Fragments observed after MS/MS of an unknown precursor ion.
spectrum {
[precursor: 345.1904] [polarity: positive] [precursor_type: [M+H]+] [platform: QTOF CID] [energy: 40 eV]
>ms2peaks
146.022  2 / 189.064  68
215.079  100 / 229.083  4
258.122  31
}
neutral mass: 344.1824
precursor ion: C16H24F3N4O+
fragments: 258.122 C12H15F3N3+, 215.079 C10H10F3N2+, 189.064 C8H8F3N2+
formula: C16H23F3N4O
rdbe: 6
smiles: CC(C(=O)NC(C)C)N1CCN(c2cc(C(F)(F)F)ccn2)CC1
